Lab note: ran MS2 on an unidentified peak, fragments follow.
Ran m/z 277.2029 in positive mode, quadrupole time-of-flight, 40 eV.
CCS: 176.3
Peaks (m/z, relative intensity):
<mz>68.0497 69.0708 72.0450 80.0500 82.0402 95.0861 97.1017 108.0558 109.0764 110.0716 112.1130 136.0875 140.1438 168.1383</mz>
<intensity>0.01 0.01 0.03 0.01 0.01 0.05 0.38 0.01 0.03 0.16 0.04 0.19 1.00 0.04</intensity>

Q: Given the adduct [M+H]+, what is the neutral mass? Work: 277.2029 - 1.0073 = 276.1956 Da.
Entry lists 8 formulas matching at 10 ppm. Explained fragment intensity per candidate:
C12H25FN4O2 -1.9 ppm, 79%
C15H24N4O +2.2 ppm, 100%
C13H29N2O2P -3.8 ppm, 98%
C14H29ClN2O -4.4 ppm, 84%
Parsimony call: C15H24N4O (+2.2 ppm, RDBE 6) beats C13H29N2O2P, which covers the fragments equally but needs more heteroatom kinds.
Fragment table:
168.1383 C10H18NO+, loss of C5H7N3
140.1438 C9H18N+, loss of C6H7N3O
136.0875 C7H10N3+, loss of C8H15NO
112.1130 C7H14N+, loss of C8H11N3O
110.0716 C5H8N3+, loss of C10H17NO
97.1017 C7H13+, loss of C8H12N4O
95.0861 C7H11+, loss of C8H14N4O
Portions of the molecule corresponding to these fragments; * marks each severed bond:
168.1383 *C(C)C(=O)NCC1CCCCC1
136.0875 *C(C)n1cc(C2CC2)nn1
112.1130 *NCC1CCCCC1
110.0716 *n1cc(C2CC2)nn1
ID: CC(C(=O)NCC1CCCCC1)n1cc(C2CC2)nn1  FORMULA: C15H24N4O
